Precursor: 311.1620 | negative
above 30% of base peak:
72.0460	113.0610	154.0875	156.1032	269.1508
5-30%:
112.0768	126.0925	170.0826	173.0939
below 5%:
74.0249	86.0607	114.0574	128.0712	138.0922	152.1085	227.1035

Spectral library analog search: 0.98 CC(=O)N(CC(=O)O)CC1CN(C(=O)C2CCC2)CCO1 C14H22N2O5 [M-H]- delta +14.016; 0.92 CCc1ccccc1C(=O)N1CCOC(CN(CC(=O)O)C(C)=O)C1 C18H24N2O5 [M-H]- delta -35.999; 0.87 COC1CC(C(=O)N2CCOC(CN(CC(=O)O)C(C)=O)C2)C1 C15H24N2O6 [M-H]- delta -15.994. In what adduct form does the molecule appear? [M-H]-. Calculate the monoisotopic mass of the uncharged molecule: 312.1685. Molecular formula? C15H24N2O5. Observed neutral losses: C2H2O (ketene) to 269.1508. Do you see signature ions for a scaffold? 74.0249 = glycinate. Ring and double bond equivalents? 5. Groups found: carboxylic acid, amide, morpholine. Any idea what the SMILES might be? CC(=O)N(CC(=O)O)CC1CN(C(=O)C2CC(C)C2)CCO1. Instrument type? Bruker timsTOF Pro 2. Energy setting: 40 eV. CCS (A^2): 173.5.
